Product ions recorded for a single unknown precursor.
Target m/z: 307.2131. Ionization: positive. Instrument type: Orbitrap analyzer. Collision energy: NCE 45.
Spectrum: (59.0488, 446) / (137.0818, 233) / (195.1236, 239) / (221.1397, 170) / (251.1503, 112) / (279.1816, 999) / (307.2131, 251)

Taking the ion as [M+H]+, the neutral mass is 307.2131 - 1.0073 = 306.2058 Da.
Within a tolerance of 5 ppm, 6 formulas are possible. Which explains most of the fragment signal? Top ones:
C16H26N4O2 +0.8 ppm, 89%
C9H26N10S -1.4 ppm, 50%
C16H34OS2 +2.3 ppm, 89%
Fragment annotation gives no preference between C16H26N4O2 and C16H34OS2; C16H26N4O2 is the formula (+0.8 ppm, RDBE 6).
Working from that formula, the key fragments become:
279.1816 C14H23N4O2+, loss of ethylene (C2H4)
251.1503 C12H19N4O2+, loss of C4H8
221.1397 C11H17N4O+, loss of C5H10O
195.1236 C9H15N4O+, loss of C7H12O
137.0818 C6H9N4+, loss of C10H18O2
59.0488 C3H7O+, loss of C13H20N4O
Likely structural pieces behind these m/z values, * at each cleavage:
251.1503 *c1nnc(N2CCOC3(CCC3)C2)n1CCOC
195.1236 *N(*)c1nnc(C2CCC2)n1CCOC
59.0488 *CCOC
Annotation: COCCn1c(C2CCC2)nnc1N1CCOC2(CCC2)C1, C16H26N4O2
